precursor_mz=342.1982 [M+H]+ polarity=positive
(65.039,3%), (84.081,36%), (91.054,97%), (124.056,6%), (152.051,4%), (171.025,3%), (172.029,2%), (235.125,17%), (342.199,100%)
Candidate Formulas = C20H24FN3O (+1.7 ppm), C10H22F3N9O (+2.9 ppm), C15H30F2NO3P (-6.5 ppm), C16H30ClF2NO2 (-7.0 ppm), C14H29ClFN3O3 (+8.1 ppm); 30 CHNOPSFCl formulas within 10 ppm
Formula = C20H24FN3O
Smiles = O=C(CCc1cncc(F)c1)N1CCCC(NCc2ccccc2)C1
Instrument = Bruker timsTOF Pro 2
Collision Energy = stepped 20/40/60 eV
Ccs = 173.6
